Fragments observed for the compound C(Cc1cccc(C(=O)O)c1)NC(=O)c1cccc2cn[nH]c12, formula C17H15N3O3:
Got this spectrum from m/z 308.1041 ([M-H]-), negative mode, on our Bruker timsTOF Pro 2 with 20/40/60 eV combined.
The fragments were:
115.0304|4, 117.0462|29, 142.0414|14, 147.0454|6, 160.0517|55, 264.1144|15, 308.1041|100
Collision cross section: 169.9
